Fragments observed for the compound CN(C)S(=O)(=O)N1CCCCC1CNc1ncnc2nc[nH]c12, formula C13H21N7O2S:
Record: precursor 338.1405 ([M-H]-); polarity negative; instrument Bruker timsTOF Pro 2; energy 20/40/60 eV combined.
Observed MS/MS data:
Large (> 30 %) at m/z 338.1415 [C13H20N7O2S-].
Medium (5–30 %) at m/z 117.0201 [C5HN4-], 133.0394, 134.0469 [C5H4N5-], 171.0546, 184.0627 [C9H6N5-], 229.1212 [C11H13N6-], 293.0836 [C11H13N6O2S-].
Small (≤ 5 %) at m/z 146.0476 [C6H4N5-], 158.0472 [C7H4N5-], 245.1156.
CCS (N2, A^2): 174.0
